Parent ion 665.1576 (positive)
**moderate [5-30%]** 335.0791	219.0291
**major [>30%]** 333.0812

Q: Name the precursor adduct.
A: [2M+H]+
Q: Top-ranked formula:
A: C15H13FN4O2S
Q: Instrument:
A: Bruker timsTOF Pro 2
Q: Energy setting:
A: 20 eV
Q: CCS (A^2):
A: 246.8
